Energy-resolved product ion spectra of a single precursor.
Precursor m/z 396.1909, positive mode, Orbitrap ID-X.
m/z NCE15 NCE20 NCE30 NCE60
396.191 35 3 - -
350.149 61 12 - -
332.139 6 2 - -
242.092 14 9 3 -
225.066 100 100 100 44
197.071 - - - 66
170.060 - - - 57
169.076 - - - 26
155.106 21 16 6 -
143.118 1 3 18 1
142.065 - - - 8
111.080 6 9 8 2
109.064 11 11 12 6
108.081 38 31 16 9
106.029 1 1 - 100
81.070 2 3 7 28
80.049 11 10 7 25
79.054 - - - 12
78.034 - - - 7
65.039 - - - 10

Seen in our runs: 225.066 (C13H9N2O2+) tops the low-energy scan, 106.029 (C6H4NO+) tops the high-energy scan.
Which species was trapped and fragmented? [M+H]+
Molecular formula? C22H25N3O4
Any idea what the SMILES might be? CCOC1CC(NC(=O)c2cccc(NC(=O)c3cccnc3)c2)C12CCCO2
